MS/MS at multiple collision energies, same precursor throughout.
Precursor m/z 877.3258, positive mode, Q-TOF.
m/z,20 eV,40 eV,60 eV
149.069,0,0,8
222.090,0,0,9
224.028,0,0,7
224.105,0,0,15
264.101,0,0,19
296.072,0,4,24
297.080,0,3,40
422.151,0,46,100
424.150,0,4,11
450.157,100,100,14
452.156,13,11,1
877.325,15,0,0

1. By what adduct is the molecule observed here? [2M+Na]+
2. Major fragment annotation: 450.157 C21H25N5NaO3S+; 296.072 C15H15NNaO2S+; 224.105 C13H15NNaO+
3. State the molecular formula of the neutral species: C21H25N5O3S
4. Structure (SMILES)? COc1ccc2cc(CN(C)C(=O)CSc3nnnn3CC3CCCO3)ccc2c1
